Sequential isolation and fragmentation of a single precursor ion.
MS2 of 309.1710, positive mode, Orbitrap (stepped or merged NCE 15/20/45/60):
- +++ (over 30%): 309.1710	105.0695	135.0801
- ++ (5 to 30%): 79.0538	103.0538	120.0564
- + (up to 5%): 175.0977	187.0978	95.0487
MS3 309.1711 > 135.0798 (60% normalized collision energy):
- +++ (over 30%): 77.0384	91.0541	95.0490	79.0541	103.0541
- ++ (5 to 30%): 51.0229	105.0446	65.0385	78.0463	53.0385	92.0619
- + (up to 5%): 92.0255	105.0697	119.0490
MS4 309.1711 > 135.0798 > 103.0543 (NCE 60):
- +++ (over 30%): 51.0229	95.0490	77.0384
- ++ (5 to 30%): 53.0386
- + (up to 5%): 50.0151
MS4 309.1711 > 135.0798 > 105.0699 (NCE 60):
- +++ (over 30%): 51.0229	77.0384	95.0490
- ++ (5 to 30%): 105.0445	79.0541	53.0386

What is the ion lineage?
C18H21N4O+ -(C9H10N4)-> C9H11O+ -(CH4O)-> C8H7+
C18H21N4O+ -(C9H10N4)-> C9H11O+ -(CH2O)-> C8H9+
Q: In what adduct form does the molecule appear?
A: [M+H]+
Q: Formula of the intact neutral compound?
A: C18H20N4O
Q: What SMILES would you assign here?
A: COc1cccc(CCNc2nccn3nc(C4CC4)cc23)c1
